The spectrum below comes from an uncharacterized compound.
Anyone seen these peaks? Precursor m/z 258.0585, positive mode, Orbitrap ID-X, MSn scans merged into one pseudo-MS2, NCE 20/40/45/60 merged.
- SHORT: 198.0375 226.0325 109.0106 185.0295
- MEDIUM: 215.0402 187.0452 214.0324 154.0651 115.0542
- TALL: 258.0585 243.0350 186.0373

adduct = [M+H]+
formula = C14H11NO2S
smiles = COc1cc(-c2nc3ccccc3s2)ccc1O
